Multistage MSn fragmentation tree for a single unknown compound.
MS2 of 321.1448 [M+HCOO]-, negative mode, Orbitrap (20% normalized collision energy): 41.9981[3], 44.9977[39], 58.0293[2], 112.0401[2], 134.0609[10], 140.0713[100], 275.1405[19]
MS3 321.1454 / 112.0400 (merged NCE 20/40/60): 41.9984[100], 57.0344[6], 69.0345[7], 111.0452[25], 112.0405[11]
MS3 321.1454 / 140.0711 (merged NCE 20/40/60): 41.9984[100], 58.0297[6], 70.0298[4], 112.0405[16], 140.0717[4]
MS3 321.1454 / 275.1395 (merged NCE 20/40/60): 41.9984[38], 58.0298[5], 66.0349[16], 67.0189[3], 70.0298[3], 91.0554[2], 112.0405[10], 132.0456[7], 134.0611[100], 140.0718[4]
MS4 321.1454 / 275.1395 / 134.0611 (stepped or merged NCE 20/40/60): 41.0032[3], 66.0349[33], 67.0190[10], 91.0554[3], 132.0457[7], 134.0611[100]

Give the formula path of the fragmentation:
C16H21N2O5-, minus C11H15NO3 gives C5H6NO2-
C16H21N2O5-, minus C9H11NO3 gives C7H10NO2-
C16H21N2O5-, minus CH2O2 gives C15H19N2O3-, minus C7H11NO2 gives C8H8NO-
FORMULA	C15H20N2O3
SMILES	O=C(NCCC1(O)CCC1)Nc1cccc2c1CCO2
